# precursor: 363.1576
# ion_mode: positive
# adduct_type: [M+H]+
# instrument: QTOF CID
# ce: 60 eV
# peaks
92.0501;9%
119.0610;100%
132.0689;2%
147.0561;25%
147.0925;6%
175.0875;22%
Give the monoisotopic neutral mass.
362.1491
What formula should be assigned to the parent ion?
C19H19N6O2+
Ion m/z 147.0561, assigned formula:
C8H7N2O+
Provide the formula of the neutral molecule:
C19H18N6O2
What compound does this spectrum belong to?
2-(3-ethyl-2-oxo-2,3-dihydro-1H-1,3-benzodiazol-1-yl)-N-[3-(1H-1,2,3-triazol-1-yl)phenyl]acetamide
Structure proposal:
CCn1c(=O)n(CC(=O)Nc2cccc(-n3ccnn3)c2)c2ccccc21
